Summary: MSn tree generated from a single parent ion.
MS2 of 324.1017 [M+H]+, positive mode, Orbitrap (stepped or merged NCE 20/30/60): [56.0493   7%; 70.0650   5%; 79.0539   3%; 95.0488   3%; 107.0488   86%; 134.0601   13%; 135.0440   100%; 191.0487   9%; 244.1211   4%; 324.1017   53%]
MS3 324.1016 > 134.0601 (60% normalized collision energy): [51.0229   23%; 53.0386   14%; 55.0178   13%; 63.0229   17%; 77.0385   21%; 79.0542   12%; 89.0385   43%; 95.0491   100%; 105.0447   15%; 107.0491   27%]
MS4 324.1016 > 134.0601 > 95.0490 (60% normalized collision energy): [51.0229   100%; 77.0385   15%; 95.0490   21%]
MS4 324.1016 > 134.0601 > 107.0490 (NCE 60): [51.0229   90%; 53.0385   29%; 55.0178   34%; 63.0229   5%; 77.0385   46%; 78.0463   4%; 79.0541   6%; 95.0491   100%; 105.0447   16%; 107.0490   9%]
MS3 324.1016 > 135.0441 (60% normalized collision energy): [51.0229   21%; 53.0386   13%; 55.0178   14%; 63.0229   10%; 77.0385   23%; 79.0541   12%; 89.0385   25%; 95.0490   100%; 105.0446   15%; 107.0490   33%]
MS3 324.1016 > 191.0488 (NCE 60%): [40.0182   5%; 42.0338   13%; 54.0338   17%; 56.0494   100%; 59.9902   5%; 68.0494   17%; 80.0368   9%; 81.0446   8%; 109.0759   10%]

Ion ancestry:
C14H18N3O4S+ -(C6H10N2O3S)-> C8H8NO+ -(C2HN)-> C6H7O+
C14H18N3O4S+ -(C6H10N2O3S)-> C8H8NO+ -(CHN)-> C7H7O+
C14H18N3O4S+ -(C6H11N3O2S)-> C8H7O2+
Formula	C14H17N3O4S
Smiles	CCn1cc(S(=O)(=O)NCc2ccc(C(=O)O)cc2)nc1C
